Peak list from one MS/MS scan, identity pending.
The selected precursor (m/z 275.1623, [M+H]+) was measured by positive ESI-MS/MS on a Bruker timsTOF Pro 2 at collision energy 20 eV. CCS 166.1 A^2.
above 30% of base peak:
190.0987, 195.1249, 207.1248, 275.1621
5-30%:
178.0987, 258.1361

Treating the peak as [M+H]+ leaves a neutral of 275.1623 - 1.0073 = 274.1550 Da.
At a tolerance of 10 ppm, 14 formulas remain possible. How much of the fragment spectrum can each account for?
C10H19FN6O2 -1.2 ppm, 19%
C13H18N6O +3.0 ppm, 100%
C11H23N4O2P -3.1 ppm, 19%
C13H26N2S2 +4.7 ppm, 78%
C13H26N2S2 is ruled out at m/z 190.0987, a fragment that C13H18N6O explains as C10H12N3O+.
Looks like C13H18N6O is the answer: fragments fit, +3.0 ppm, RDBE 8.
Annotated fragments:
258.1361 C13H16N5O+, loss of ammonia (H3N)
207.1248 C10H15N4O+, loss of C3H4N2
195.1249 C9H15N4O+, loss of C4H4N2
190.0987 C10H12N3O+, loss of C3H7N3
178.0987 C9H12N3O+, loss of C4H7N3
In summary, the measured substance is NC(=O)c1cc(C2CCCN(Cc3ncc[nH]3)C2)n[nH]1, of composition C13H18N6O.
